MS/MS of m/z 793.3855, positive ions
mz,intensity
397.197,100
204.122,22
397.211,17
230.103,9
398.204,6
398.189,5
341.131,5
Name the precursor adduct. [2M+H]+. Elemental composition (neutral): C18H23F3N6O. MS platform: Bruker timsTOF Pro 2. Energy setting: 60 eV. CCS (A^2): 278.0.
